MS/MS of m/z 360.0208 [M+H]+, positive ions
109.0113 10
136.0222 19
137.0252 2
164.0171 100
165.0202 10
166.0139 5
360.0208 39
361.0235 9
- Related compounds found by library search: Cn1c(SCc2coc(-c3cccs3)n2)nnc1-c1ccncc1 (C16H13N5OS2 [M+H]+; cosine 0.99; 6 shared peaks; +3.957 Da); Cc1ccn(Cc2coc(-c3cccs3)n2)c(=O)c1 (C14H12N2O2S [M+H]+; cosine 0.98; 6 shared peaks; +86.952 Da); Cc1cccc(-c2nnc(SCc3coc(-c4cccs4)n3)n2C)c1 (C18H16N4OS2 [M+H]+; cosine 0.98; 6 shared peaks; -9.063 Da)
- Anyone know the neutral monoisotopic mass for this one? 359.0131
- Give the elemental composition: C16H10ClN3O3S
- Give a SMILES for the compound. O=c1onc(-c2ccccc2Cl)n1Cc1coc(-c2cccs2)n1
- MS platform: Bruker timsTOF Pro 2
- Collision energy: 20 eV
- Collision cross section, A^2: 176.1
